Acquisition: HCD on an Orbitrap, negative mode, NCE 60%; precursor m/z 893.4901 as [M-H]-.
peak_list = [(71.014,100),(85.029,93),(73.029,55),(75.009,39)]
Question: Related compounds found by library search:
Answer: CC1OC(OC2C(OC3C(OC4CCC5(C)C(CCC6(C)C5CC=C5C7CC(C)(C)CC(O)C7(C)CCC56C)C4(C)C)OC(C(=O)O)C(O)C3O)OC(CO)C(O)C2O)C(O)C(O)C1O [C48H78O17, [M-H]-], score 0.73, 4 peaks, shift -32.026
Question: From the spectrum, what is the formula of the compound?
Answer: C47H74O16
Question: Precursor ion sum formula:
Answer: C47H73O16-
Question: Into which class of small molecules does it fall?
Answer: Prenol lipids / Terpene glycosides
Question: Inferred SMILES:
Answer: CC1OC(OC2C(O)C(C(=O)O)OC(OC3CCC4(C)C(CCC5(C)C4C=CC4=C6CC(C)(C)CC(O)C6(C)CCC45C)C3(C)C)C2OC2OCC(O)C(O)C2O)C(O)C(O)C1O
Question: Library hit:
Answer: challenge-149
